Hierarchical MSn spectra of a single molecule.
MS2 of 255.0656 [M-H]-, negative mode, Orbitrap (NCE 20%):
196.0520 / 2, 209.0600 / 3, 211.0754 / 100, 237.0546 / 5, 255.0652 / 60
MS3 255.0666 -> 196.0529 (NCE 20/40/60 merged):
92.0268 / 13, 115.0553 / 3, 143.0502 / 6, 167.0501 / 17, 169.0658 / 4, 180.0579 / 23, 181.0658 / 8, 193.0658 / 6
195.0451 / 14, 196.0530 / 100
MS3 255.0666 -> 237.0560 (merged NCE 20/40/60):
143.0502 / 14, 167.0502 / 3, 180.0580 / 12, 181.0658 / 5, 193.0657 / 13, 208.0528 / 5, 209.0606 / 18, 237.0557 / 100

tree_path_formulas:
C15H11O4- -(C2H3O2)-> C13H8O2-
C15H11O4- -(H2O)-> C15H9O3-
1. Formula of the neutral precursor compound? C15H12O4
2. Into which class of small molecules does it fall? Benzopyrans / 2-benzopyrans
3. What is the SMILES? O=C1OC(c2ccc(O)cc2)Cc2cccc(O)c21
4. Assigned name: Hydrangenol
5. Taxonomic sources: Hydrangea macrophylla, Hydrangea serrata, Hydrangea febrifuga, Hydrangea chinensis
